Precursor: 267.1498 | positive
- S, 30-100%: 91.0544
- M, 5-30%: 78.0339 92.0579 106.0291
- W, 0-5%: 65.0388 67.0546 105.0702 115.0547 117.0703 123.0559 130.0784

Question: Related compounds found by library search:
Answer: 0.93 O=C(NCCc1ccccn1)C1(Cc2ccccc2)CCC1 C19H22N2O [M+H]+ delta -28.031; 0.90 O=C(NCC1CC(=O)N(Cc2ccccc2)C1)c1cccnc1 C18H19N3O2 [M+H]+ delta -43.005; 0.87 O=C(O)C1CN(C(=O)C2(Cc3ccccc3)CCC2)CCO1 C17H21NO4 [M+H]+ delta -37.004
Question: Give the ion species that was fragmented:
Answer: [M+H]+
Question: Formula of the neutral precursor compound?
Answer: C17H18N2O
Question: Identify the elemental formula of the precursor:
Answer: C17H19N2O+
Question: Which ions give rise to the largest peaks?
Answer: 117.0703 C9H9+, 106.0291 C6H4NO+, 91.0544 C7H7+, 78.0339 C5H4N+
Question: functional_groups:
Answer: amide; benzene ring; pyridine
Question: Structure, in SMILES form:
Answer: O=C(NCC1(c2ccccc2)CCC1)c1ccccn1
Question: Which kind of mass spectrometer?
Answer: Bruker timsTOF Pro 2
Question: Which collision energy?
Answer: 40 eV
Question: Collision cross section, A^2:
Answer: 164.5
